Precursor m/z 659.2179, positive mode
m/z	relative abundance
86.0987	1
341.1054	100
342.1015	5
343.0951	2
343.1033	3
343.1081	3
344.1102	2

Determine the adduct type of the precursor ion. [2M+Na]+. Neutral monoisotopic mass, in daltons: 318.1150. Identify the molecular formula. C15H18N4O2S. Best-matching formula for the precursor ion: C30H36N8NaO4S2+. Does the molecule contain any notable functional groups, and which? amide, thiophene, pyrimidine. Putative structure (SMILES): Cc1nc(C)nc2sc(C(=O)NCC(=O)NC3CC3)c(C)c12. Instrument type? Bruker timsTOF Pro 2. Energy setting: stepped 20/40/60 eV. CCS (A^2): 245.4.
